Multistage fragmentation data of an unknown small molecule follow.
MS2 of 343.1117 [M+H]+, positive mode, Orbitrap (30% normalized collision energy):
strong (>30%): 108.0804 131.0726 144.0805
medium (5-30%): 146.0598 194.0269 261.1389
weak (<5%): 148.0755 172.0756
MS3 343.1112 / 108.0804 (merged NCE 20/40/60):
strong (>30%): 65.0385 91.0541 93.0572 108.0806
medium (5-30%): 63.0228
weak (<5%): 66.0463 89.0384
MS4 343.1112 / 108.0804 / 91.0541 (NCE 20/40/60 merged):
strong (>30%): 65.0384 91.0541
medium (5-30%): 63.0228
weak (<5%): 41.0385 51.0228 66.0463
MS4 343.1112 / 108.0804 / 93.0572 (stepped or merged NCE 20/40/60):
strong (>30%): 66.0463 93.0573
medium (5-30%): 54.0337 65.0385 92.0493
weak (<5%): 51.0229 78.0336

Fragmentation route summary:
C18H19N2O3S+, minus C11H9NO3S gives C7H10N+, minus H3N gives C7H7+
C18H19N2O3S+, minus C11H9NO3S gives C7H10N+, minus CH3 gives C6H7N+
Q: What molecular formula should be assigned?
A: C18H18N2O3S
Q: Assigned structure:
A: Cc1ccc(NC(=O)CS(=O)(=O)c2cn(C)c3ccccc23)cc1
